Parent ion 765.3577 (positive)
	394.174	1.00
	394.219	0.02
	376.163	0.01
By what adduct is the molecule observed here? [2M+Na]+. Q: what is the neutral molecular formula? C20H25N3O4. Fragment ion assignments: 394.174 C20H25N3NaO4+. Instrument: Bruker timsTOF Pro 2. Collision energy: 20 eV. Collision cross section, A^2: 282.2.
